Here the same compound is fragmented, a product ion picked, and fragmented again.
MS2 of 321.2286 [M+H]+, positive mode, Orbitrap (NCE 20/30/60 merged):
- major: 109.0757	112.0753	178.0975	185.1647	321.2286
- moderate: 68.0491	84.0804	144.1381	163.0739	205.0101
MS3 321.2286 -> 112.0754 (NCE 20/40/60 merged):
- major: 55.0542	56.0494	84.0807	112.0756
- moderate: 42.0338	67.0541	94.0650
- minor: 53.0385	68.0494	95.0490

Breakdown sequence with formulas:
C17H29N4O2+ -(C11H19N3O)-> C6H10NO+
Which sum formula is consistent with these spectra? C17H28N4O2. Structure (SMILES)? Cc1n[nH]c(C)c1CC(=O)N1CCC(C(=O)NCC(C)C)CC1.
